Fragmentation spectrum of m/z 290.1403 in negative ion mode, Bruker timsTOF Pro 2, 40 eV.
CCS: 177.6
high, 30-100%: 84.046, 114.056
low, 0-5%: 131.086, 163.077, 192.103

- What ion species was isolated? [M-H]-
- Assigned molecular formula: C16H21NO4
- What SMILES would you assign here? Cc1cccc(CC(CNC(=O)C2CCOC2)C(=O)O)c1
